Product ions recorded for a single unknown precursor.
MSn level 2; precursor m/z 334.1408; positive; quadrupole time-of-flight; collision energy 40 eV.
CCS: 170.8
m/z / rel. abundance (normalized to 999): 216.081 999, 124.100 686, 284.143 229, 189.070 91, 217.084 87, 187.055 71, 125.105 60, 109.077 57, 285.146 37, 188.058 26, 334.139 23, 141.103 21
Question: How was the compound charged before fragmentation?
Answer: [M+H]+
Question: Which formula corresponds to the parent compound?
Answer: C14H21F2N3O2S
Question: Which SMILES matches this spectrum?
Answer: CCn1nc(C)c(S(=O)(=O)N2CCC3(C)C(C2)C3(F)F)c1C
Question: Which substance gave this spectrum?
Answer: 3-[(1-ethyl-3,5-dimethyl-1H-pyrazol-4-yl)sulfonyl]-7,7-difluoro-6-methyl-3-azabicyclo[4.1.0]heptane
